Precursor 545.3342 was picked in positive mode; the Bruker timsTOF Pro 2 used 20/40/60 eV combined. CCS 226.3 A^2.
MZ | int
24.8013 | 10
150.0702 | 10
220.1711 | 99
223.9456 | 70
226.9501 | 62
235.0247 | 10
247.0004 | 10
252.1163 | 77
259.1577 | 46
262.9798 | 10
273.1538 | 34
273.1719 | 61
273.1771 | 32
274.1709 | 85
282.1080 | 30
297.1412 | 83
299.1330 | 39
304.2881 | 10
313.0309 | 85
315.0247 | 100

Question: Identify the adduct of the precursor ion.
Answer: [2M+H]+
Question: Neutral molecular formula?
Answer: C15H20N4O
Question: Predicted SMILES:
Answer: c1cccc(C2CN(c3nnc(C)n3C)CCO2)c1C
